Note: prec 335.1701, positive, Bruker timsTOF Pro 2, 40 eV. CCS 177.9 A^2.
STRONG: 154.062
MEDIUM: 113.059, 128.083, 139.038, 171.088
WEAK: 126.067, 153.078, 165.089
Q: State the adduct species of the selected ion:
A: [M+H]+
Q: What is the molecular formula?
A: C14H21F3N4O2
Q: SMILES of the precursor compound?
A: COc1cc(NC(=O)NC2CCCCC2CC(F)(F)F)nn1C
Q: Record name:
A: 3-(5-methoxy-1-methyl-1H-pyrazol-3-yl)-1-[(1S,2S)-2-(2,2,2-trifluoroethyl)cyclohexyl]urea
